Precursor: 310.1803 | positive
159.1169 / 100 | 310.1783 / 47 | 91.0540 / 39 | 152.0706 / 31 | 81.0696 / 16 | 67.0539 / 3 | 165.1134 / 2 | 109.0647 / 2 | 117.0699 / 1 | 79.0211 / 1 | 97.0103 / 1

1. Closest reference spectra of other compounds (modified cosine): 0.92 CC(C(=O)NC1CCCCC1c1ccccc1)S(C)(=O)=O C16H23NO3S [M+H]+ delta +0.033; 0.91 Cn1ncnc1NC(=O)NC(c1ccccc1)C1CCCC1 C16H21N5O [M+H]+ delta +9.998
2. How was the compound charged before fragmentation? [M+H]+
3. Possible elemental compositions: C11H25FN5O2P (+0.1 ppm), C12H25ClFN5O (-0.5 ppm), C20H23NO2 (+0.5 ppm), C15H26F3NS (-2.5 ppm), C17H24FNO3 (-3.2 ppm); 11 CHNOPSFCl formulas within 5 ppm
4. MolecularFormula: C20H23NO2
5. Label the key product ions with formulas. 159.1169 C12H15+; 152.0706 C8H10NO2+; 91.0540 C7H7+
6. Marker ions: 91.0540 = benzyl/tropylium
7. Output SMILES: COc1cccc(C(=O)NC(c2ccccc2)C2CCCC2)c1
8. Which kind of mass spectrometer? Orbitrap ID-X
9. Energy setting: 20% (normalized)
